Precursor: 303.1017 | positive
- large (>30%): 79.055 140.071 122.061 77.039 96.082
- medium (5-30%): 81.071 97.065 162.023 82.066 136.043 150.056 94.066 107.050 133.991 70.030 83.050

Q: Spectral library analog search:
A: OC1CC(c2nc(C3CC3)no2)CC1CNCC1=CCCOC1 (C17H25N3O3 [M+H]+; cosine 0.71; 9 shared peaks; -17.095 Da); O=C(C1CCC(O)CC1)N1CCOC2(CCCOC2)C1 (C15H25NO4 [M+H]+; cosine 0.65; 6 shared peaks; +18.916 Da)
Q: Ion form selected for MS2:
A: [M+H]+
Q: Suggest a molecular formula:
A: C12H18N2O5S
Q: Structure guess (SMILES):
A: O=C(O)C1C2CCN(C(=O)N3CCS(=O)(=O)CC3)CC21
Q: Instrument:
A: Bruker timsTOF Pro 2
Q: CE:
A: 40 eV
Q: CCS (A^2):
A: 169.0
